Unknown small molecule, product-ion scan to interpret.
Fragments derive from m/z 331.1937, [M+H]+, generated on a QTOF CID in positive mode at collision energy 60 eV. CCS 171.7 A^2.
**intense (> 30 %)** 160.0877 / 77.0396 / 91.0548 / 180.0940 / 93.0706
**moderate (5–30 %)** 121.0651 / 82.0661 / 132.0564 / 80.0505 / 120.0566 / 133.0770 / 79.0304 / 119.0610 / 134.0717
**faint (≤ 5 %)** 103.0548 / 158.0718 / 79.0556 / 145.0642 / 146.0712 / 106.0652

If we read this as [M+H]+, the neutral should be 331.1937 - 1.0073 = 330.1864 Da.
Taking C18H23FN4O from the 29 candidates at 10 ppm (+2.5 ppm error, RDBE 9).
The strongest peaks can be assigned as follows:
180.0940 C9H11FN3+, loss of C9H13NO
158.0718 C9H8N3+, loss of C9H16FNO
145.0642 C10H9O+, loss of C8H15FN4
134.0717 C7H8N3+, loss of C11H16FNO
121.0651 C8H9O+, loss of C10H15FN4
91.0548 C7H7+, loss of C11H17FN4O; benzyl/tropylium
82.0661 C5H8N+, loss of C13H16FN3O
Bond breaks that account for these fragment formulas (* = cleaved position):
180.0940 *CC1CC(F)CN1c1ccncn1
158.0718 *CC1CC(*)CN1c1ccncn1
121.0651 *Cc1ccc(CO)cc1
Pretty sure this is {4-[({[(2S,4S)-4-fluoro-1-(pyrimidin-4-yl)pyrrolidin-2-yl]methyl}(methyl)amino)methyl]phenyl}methanol, C18H23FN4O, SMILES CN(Cc1ccc(CO)cc1)CC1CC(F)CN1c1ccncn1.
